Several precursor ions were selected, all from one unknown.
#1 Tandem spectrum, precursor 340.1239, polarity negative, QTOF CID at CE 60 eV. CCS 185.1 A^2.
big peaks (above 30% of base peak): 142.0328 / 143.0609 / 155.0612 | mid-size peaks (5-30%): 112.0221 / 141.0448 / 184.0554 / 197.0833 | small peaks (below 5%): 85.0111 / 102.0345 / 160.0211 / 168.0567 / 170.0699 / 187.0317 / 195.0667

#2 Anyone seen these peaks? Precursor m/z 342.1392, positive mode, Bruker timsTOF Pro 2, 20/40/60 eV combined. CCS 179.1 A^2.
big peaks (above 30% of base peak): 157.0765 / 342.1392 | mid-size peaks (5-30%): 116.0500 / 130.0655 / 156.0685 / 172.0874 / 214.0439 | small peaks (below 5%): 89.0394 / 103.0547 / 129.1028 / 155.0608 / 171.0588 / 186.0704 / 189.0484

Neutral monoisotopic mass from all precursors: 341.1312 from 340.1239 as [M-H]-; 341.1319 from 342.1392 as [M+H]+.
Give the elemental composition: C17H19N5OS. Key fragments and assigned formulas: from the [M-H]- precursor, 184.0554 C7H10N3OS-; 155.0612 C10H7N2-; 143.0609 C9H7N2-; 141.0448 C9H5N2-. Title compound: N-{[2-(1H-imidazol-2-yl)phenyl]methyl}-3-(oxan-4-yl)-1,2,4-thiadiazol-5-amine. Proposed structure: c1ccc(-c2ncc[nH]2)c(CNc2nc(C3CCOCC3)ns2)c1.
